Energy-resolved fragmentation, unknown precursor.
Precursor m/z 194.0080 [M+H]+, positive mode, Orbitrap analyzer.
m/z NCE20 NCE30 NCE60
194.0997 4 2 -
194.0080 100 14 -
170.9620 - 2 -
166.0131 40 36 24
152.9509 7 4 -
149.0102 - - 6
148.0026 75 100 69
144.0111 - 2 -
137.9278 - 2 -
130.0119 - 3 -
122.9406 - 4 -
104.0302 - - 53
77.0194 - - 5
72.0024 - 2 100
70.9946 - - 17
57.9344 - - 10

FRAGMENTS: 166.0131 C5H6F2NOS+; 148.0026 C5H4F2NS+
FORMULA: C6H5F2NO2S
SMILES: Cc1csc(C(F)(F)C(=O)O)n1
